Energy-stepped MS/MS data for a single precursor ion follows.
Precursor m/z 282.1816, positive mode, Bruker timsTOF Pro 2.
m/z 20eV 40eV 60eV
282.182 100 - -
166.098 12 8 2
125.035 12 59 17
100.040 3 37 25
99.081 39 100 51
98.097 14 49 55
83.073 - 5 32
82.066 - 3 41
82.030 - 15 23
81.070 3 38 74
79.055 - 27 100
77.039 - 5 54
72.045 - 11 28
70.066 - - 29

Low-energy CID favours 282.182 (C14H24N3O3+), whereas high-energy CID favours 79.055 (C6H7+).
Adduct: [M+H]+
Fragments: 166.098 C8H12N3O+; 125.035 C5H5N2O2+; 99.081 C6H11O+; 98.097 C6H12N+; 83.073 C5H9N+; 82.066 C5H8N+; 82.030 C4H4NO+; 81.070 C6H9+
Formula: C14H23N3O3
Name: N-(2,3-dimethyloxolan-3-yl)-3-[3-(propan-2-yl)-1,2,4-oxadiazol-5-yl]propanamide
Smiles: CC(C)c1noc(CCC(=O)NC2(C)CCOC2C)n1
